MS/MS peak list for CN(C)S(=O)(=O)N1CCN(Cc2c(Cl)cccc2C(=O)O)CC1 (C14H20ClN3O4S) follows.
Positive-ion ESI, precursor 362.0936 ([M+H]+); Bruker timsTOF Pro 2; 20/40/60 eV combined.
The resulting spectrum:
peak_list <- data.frame(mz = c(77.039, 84.069, 85.076, 89.039, 125.016, 149.038, 153.011, 166.990, 169.006, 194.037, 212.048, 237.080, 253.074, 317.037, 362.095),
  intensity = c(13, 5, 5, 7, 8, 8, 7, 21, 100, 45, 23, 66, 5, 41, 96),
  ann = c("C6H5+", "C4H8N2+", "C4H9N2+", "C7H5+", "C7H6Cl+", NA, NA, "C8H4ClO2+", "C8H6ClO2+", "C10H9ClNO+", "C10H11ClNO2+", "C12H14ClN2O+", "C12H14ClN2O2+", "C12H14ClN2O4S+", "C14H21ClN3O4S+"))
CCS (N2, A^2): 177.8
